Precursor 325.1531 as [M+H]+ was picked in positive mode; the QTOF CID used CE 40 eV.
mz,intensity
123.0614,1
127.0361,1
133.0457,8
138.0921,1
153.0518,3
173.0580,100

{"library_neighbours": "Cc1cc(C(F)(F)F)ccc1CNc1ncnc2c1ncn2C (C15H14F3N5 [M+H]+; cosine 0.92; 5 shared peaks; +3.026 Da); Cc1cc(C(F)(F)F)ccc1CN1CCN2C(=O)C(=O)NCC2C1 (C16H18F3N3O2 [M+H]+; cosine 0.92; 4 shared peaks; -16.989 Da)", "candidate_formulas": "C15H24F3O2P (-2.4 ppm), C12H25N2O6P (+2.5 ppm), C17H19F3N2O (+2.7 ppm), C14H23F3N2OS (-7.7 ppm); 41 CHNOPSFCl formulas within 10 ppm", "formula": "C17H19F3N2O", "fragments": "173.0580 C9H8F3+", "groups": "secondary amine; benzene ring; trifluoromethyl", "smiles": "Cc1cc(C(F)(F)F)ccc1CNCc1noc2c1CCCC2"}
